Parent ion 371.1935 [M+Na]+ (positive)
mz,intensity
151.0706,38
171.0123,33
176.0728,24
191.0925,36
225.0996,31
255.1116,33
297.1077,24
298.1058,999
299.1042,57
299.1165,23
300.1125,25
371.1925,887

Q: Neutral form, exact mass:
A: 348.2049
Q: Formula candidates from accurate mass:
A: C19H28N2O4 (-1.8 ppm), C22H30ClF (+6.5 ppm), C18H33ClO4 (-7.1 ppm); 31 CHNOPSFCl formulas within 10 ppm
Q: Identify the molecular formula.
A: C19H28N2O4
Q: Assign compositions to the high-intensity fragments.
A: 298.1058 C15H17NNaO4+; 255.1116 C15H15N2O2+; 225.0996 C12H14N2NaO+
Q: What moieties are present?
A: amide; benzene ring
Q: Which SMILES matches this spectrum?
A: CCC(C)NC(=O)c1ccccc1NC(=O)C(C)OCC1CCCO1
Q: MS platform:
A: Bruker timsTOF Pro 2
Q: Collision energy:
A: 40 eV
Q: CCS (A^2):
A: 190.8
